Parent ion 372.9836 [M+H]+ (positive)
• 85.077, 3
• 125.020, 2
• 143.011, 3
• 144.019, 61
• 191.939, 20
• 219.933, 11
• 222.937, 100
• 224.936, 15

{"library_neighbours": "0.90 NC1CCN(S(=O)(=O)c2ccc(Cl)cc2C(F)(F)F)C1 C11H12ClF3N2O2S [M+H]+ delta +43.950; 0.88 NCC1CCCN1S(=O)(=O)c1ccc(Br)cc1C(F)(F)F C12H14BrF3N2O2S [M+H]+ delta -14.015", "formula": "C11H12BrF3N2O2S", "smiles": "NC1CCN(S(=O)(=O)c2ccc(Br)cc2C(F)(F)F)C1", "instrument": "Bruker timsTOF Pro 2", "collision_energy": "60 eV", "ccs": "169.6"}
